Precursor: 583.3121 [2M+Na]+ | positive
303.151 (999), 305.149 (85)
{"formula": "C15H24N2OS", "fragments": "303.151 C15H24N2NaOS+", "instrument": "Bruker timsTOF Pro 2", "collision_energy": "20/40/60 eV combined", "ccs": "244.9"}
